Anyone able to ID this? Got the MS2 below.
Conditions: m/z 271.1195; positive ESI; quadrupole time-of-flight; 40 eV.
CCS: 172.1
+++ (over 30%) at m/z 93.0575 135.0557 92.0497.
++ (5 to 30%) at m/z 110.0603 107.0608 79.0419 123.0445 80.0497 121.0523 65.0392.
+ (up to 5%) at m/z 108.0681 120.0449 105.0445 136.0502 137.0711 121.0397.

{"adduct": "[M+H]+", "formula": "C14H14N4O2", "name": "5-(2,5-dimethylfuran-3-yl)-N-[(pyridin-3-yl)methyl]-1,3,4-oxadiazol-2-amine", "smiles": "Cc1cc(-c2nnc(NCc3cccnc3)o2)c(C)o1"}
